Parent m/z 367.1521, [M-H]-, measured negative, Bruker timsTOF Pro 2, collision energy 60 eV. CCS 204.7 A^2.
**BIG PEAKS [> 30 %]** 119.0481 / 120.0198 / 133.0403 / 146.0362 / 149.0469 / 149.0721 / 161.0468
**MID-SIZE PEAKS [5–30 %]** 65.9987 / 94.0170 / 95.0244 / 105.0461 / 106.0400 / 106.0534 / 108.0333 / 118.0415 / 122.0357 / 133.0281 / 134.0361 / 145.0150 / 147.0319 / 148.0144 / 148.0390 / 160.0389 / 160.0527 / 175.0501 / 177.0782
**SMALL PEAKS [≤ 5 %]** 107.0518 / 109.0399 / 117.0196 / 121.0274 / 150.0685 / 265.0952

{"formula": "C18H20N6O3", "smiles": "CCN(CC(=O)Nc1ccc(NC(C)=O)cc1)c1ncnc2onc(C)c12", "name": "N-(4-acetamidophenyl)-2-[ethyl({3-methyl-[1,2]oxazolo[5,4-d]pyrimidin-4-yl})amino]acetamide"}
